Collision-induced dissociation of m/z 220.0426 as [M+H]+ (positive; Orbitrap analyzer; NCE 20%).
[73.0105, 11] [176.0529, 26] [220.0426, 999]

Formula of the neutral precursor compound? C11H9NO2S
Structure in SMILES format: Cc1csc(-c2ccc(C(=O)O)cc2)n1
